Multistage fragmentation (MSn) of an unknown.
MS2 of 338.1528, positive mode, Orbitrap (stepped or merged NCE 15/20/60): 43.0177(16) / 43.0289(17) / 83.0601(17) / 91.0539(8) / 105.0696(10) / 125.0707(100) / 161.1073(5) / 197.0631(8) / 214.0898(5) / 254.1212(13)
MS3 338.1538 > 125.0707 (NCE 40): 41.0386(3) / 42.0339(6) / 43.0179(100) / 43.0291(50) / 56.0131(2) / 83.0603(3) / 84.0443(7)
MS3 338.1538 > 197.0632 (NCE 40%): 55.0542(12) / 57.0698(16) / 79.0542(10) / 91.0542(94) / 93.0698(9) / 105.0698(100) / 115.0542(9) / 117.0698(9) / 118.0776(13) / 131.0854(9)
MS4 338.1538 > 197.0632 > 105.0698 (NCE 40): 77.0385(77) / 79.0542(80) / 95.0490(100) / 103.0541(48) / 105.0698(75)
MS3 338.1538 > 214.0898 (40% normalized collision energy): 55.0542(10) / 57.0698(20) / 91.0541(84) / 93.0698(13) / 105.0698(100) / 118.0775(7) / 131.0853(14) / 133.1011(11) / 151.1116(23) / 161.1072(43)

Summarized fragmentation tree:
C16H24N3O3S+ -(C10H15NO2S)-> C6H9N2O+
C16H24N3O3S+ -(C6H11N3O)-> C10H13O2S+
C16H24N3O3S+ -(C6H8N2O)-> C10H16NO2S+
{"adduct": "[M+H]+", "formula": "C16H23N3O3S", "smiles": "Cc1nc(C(C)(C)NS(=O)(=O)c2ccc(C(C)(C)C)cc2)no1", "name": "4-tert-butyl-N-[2-(5-methyl-1,2,4-oxadiazol-3-yl)propan-2-yl]benzene-1-sulfonamide"}
